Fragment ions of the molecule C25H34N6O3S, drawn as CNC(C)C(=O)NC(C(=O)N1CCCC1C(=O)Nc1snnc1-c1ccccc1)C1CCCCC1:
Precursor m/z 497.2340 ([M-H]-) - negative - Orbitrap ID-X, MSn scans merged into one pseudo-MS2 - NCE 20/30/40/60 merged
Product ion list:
major, above 30% of base peak: 497.2324 [C25H33N6O3S-]	176.0287 [C8H6N3S-]	147.0148
moderate, 5-30%: 273.0809 [C13H13N4OS-]	245.0748 [C13H13N2OS-]	216.0358	57.9755
minor, below 5%: 469.2259	148.0226	117.0458
